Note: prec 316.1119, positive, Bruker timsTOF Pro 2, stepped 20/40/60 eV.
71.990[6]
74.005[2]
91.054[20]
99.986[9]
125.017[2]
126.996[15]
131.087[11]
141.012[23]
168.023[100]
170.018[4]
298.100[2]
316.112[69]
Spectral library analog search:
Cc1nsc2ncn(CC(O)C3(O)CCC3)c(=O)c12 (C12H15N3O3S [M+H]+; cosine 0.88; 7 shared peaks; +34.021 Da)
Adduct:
[M+H]+
Based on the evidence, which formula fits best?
C16H17N3O2S
Write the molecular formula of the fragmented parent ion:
C16H18N3O2S+
Give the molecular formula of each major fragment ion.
168.023 C6H6N3OS+, 131.087 C10H11+, 91.054 C7H7+
Substructure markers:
91.054 = benzyl/tropylium
Any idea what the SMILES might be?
c1ccccc1CCC(O)Cn1cnc2snc(C)c2c1=O
